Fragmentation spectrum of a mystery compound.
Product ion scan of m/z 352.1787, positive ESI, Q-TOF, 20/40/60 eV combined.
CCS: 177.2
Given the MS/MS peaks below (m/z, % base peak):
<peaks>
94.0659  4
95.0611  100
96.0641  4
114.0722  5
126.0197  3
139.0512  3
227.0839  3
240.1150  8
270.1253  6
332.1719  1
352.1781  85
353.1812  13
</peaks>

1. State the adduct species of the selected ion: [M+H]+
2. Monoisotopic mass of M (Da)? 351.1707
3. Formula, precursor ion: C16H23FN5O3+
4. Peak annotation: 270.1253 C12H17FN3O3+, 240.1150 C11H15FN3O2+, 114.0722 C6H9FN+
5. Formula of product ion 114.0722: C6H9FN+
6. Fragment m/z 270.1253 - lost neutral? C4H6N2
7. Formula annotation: C16H22FN5O3
8. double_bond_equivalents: 8
9. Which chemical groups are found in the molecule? amide, methoxy, tertiary amine, pyrrolidine, imidazole
10. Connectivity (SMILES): COc1cc(C(=O)N(C)CC2CC(F)CN2Cc2nccn2C)on1
